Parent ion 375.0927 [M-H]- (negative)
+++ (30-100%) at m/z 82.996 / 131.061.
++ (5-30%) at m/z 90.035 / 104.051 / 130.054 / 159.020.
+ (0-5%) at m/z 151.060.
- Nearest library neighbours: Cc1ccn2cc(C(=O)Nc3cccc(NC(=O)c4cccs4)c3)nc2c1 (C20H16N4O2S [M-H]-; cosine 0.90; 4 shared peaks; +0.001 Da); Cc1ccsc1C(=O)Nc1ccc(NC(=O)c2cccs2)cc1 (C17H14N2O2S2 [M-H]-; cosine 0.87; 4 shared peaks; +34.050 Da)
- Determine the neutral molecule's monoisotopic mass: 376.0994
- Candidate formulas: C20H16N4O2S (+1.5 ppm), C9H19ClF2N8O2S (-2.3 ppm), C12H20N6O4S2 (+3.3 ppm), C13H18F5N2O3P (+6.5 ppm); 145 CHNOPSFCl formulas within 10 ppm
- Formula: C20H16N4O2S
- What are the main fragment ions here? 159.020 C8H3N2O2-, 131.061 C8H7N2-, 130.054 C8H6N2-, 104.051 C7H6N-, 82.996 C4H3S-
- Groups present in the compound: amide; benzene ring; pyridine; thiophene; imidazole
- What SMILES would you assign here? c1(NC(=O)c2cn3c(C)cccc3n2)cccc(NC(=O)c2cccs2)c1
- Instrument: Bruker timsTOF Pro 2
- Collision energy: 60 eV
- Collision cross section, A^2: 193.8
